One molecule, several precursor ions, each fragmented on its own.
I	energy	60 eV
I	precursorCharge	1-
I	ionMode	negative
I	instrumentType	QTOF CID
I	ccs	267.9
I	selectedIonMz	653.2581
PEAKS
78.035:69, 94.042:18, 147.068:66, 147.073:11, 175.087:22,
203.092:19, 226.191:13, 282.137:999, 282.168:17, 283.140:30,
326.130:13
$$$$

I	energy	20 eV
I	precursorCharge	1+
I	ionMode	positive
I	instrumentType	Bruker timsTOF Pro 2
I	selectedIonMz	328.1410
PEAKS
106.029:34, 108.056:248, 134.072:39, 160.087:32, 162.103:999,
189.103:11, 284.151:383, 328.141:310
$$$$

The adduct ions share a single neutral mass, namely 327.1327 from 653.2581 as [2M-H]-, 327.1337 from 328.1410 as [M+H]+.
Question: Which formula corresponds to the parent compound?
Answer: C16H17N5O3
Question: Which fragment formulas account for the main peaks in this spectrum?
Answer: from the [M+H]+ precursor, 284.151 C15H18N5O+; 162.103 C9H12N3+; 134.072 C7H8N3+; 108.056 C5H6N3+; 106.029 C6H4NO+
Question: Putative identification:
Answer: 5-{[1-(pyrimidin-2-yl)piperidin-4-yl]carbamoyl}pyridine-2-carboxylic acid
Question: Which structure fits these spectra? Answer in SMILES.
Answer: O=C(NC1CCN(c2ncccn2)CC1)c1ccc(C(=O)O)nc1
